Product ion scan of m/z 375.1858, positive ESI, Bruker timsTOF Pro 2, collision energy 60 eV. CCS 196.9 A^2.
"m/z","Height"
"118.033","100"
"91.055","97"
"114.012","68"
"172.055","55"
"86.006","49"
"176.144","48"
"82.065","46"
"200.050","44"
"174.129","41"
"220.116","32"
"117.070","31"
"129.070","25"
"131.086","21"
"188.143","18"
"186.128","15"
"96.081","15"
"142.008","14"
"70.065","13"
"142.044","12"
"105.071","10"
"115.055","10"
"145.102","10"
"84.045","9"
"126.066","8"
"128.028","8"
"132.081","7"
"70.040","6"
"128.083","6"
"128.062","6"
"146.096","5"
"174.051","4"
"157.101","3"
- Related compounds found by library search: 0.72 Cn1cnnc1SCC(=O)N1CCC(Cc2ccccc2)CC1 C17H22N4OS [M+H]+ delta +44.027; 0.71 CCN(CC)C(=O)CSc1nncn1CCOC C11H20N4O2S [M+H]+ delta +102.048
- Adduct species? [M+H]+
- What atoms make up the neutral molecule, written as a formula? C19H26N4O2S
- Give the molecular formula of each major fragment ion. 176.144 C12H18N+, 174.129 C12H16N+, 172.055 C6H10N3OS+, 118.033 C4H8NOS+, 114.012 C3H4N3S+, 91.055 C7H7+, 86.006 C3H4NS+, 82.065 C5H8N+
- Functional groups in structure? amide, methoxy, thioether, benzene ring, piperidine
- Connectivity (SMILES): S(CC(=O)N1CCC(Cc2ccccc2)CC1)c1nncn1CCOC
